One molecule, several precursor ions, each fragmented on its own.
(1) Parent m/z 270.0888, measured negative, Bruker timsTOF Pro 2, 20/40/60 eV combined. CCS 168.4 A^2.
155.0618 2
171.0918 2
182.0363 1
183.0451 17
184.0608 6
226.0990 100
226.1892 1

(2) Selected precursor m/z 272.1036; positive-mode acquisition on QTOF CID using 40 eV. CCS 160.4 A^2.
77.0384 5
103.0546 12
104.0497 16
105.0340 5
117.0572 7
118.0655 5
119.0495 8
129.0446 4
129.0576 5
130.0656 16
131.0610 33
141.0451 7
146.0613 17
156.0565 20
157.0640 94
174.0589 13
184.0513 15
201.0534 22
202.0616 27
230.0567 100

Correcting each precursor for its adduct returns 271.0961 from 270.0888 as [M-H]-; 271.0963 from 272.1036 as [M+H]+.
FORMULA: C14H13N3O3
FRAGMENTS: from the [M-H]- precursor, 226.0990 C13H12N3O-
SMILES: CC(C)n1ncc2c(C(=O)O)cc(-c3ccco3)nc21
